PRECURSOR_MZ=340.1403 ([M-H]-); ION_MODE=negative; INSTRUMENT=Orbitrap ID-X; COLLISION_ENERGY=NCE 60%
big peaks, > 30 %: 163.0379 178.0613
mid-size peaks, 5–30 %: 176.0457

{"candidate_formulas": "C12H19F4N5O2 (+0.3 ppm), C14H25F2NO4S (+1.0 ppm), C17H19N5O3 (-3.6 ppm), C17H24FNO3S (+4.3 ppm), C9H21ClFN9O2 (-4.4 ppm); 24 CHNOPSFCl formulas within 5 ppm", "formula": "C17H19N5O3", "rdbe": "11", "groups": "amide; pyridine; pyrimidine", "name": "1,3-dimethyl-2,4-dioxo-7-propyl-N-(pyridin-3-yl)-2,3,4,7-tetrahydro-1H-pyrrolo[2,3-d]pyrimidine-6-carboxamide", "smiles": "CCCn1c(C(=O)Nc2cccnc2)cc2c(=O)n(C)c(=O)n(C)c21"}
